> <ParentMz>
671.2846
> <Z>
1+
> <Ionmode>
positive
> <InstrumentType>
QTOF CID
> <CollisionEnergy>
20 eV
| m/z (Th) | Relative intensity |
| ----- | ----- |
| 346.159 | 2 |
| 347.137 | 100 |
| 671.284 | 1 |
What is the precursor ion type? [2M+Na]+. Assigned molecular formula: C19H20N2O3.
